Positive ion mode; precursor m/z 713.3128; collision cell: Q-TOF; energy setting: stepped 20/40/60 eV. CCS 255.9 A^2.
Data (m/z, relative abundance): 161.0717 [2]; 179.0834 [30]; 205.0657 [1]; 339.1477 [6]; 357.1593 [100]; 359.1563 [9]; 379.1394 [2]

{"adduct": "[2M+H]+", "formula": "C15H24N4O4S", "smiles": "C1CN(C(=O)c2n[nH]c3c2CC(C)OC3C)CCN(S(C)(=O)=O)C1"}
